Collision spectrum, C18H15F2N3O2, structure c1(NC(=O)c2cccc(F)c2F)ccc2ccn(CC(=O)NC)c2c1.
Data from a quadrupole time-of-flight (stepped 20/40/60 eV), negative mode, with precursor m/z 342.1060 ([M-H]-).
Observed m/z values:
228.078 100 C12H10N3O2-
113.021 41 C6H3F2-
342.106 35 C18H14F2N3O2-
171.056 30 C10H7N2O-
93.015 23
73.009 6
Ion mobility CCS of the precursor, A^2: 180.0
